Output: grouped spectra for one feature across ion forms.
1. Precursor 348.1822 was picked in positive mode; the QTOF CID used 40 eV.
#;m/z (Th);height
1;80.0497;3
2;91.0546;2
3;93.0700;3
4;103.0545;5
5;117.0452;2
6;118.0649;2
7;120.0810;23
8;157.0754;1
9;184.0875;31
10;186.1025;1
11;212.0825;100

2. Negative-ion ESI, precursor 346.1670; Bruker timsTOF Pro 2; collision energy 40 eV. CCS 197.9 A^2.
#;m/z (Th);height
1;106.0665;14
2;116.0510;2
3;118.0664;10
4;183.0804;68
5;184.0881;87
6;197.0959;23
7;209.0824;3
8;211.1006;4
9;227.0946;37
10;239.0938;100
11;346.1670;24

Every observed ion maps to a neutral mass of 347.1749 from 348.1822 as [M+H]+, 347.1743 from 346.1670 as [M-H]-.
1. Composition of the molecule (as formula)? C20H21N5O
2. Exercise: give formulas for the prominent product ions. from the [M+H]+ precursor, 212.0825 C12H10N3O+, 184.0875 C11H10N3+, 120.0810 C8H10N+, 103.0545 C8H7+
3. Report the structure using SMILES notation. O=C(c1ccc(-c2nc(C3CC3)n[nH]2)cc1)N1CCCC1c1ccc[nH]1
